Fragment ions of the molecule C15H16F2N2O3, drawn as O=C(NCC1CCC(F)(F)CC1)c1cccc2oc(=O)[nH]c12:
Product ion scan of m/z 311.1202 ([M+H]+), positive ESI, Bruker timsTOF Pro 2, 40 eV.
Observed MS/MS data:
93.072 6
106.031 26
107.027 3
130.103 9
134.026 13
162.019 100
162.100 3
163.036 5
